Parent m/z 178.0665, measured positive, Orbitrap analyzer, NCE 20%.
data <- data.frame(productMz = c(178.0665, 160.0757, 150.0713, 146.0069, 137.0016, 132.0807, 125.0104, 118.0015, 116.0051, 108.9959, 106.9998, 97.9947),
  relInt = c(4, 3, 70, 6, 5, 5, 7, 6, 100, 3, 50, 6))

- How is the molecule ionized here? [M+H-H2O]+
- Give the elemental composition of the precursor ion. C10H9FNO+
- Which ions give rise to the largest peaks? 150.0713 C9H9FN+, 116.0051 C8HF+
- State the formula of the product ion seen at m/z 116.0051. C8HF+
- Molecular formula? C10H10FNO2
- How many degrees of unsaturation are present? 6
- Can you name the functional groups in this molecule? carboxylic acid, aniline nitrogen, benzene ring, aryl fluoride
- Any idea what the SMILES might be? O=C(O)C1CNc2ccc(F)cc2C1
